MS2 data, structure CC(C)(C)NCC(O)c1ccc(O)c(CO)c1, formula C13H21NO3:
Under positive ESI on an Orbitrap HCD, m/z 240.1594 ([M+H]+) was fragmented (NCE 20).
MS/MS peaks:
**strong [> 30 %]** 148.0756,166.0863
**medium [5–30 %]** 222.1490
**weak [≤ 5 %]** 57.0699,240.1595
